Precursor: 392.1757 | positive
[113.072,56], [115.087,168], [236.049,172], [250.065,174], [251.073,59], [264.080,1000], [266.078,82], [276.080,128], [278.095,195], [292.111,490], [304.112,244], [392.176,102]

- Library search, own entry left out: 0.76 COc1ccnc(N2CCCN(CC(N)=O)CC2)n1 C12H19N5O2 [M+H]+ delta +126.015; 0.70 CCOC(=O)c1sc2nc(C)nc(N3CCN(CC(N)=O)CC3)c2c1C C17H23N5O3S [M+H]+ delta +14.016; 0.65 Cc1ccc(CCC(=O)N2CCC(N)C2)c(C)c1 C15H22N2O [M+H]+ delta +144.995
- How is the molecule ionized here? [M+H]+
- Mass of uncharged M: 391.1678
- Chemical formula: C18H25N5O3S
- Precursor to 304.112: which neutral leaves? C3H8N2O
- Inferred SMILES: CCOC(=O)c1sc2nc(C)nc(N3CCCN(CC(N)=O)CC3)c2c1C
- Instrument: Bruker timsTOF Pro 2
- Collision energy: 40 eV
- CCS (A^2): 190.2
